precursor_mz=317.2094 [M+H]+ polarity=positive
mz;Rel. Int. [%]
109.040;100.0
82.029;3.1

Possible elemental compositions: C14H29N4O2P (-2.2 ppm), C16H24N6O (+3.0 ppm), C18H30F2S (-4.8 ppm), C20H28O3 (-5.4 ppm), C15H28N2O5 (+7.3 ppm); 17 CHNOPSFCl formulas within 10 ppm
What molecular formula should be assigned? C16H24N6O
Peak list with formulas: 109.040 C5H5N2O+; 82.029 C4H4NO+
Best-matching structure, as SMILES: Cc1c(C(=O)N2CCCCC2c2nc[nH]n2)cnn1C(C)(C)C
MS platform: Bruker timsTOF Pro 2
Which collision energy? 60 eV
Collision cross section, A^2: 178.3
